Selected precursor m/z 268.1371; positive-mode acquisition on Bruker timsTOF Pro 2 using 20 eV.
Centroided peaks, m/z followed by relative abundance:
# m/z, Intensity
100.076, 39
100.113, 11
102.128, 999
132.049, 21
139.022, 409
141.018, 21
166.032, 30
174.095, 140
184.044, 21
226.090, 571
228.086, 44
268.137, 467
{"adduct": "[M+H]+", "neutral_mass": "267.1293", "precursor_ion": "C14H22NO2S+", "formula": "C14H21NO2S", "groups": "amide, phenol, thioether, benzene ring", "smiles": "CC(C)N(C(=O)CSc1ccc(O)cc1)C(C)C", "name": "2-[(4-hydroxyphenyl)sulfanyl]-N,N-bis(propan-2-yl)acetamide"}
